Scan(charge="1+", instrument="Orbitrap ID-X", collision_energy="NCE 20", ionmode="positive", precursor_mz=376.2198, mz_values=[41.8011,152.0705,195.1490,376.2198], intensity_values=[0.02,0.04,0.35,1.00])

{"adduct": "[M+H]+", "neutral_mass": "375.2134", "formula": "C18H28F3N3O2", "smiles": "O=C(NCC1CC1)C1CCCN(CC(=O)N2CCCC(C(F)(F)F)C2)C1"}
